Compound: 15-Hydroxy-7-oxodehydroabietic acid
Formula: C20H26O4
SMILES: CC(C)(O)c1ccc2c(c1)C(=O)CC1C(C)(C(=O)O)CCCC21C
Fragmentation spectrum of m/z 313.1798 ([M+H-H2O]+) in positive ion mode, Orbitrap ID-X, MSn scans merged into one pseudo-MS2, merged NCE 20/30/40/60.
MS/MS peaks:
65.039:10 91.054:17 115.054:14 117.070:13 119.049:12 128.062:24 129.070:29 131.085:4 141.070:14 142.078:20 147.044:19 149.059:6 152.062:11 157.101:7 159.080:9 185.096:100 197.096:6 211.112:7 267.175:13 313.181:45
